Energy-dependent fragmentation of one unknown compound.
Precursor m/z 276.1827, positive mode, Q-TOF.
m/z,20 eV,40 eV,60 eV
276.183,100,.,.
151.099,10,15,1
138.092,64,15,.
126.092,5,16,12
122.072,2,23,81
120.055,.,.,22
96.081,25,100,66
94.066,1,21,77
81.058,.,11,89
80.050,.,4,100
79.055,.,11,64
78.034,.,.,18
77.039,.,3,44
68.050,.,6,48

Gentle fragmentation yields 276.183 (C14H22N5O+) as the main ion, while stronger fragmentation makes 80.050 (C5H6N+) the main ion.
Question: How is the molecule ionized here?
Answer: [M+H]+
Question: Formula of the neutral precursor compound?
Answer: C14H21N5O
Question: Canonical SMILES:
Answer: CC(C)(C)c1cnc(CNC2CCc3ncnn3C2)o1
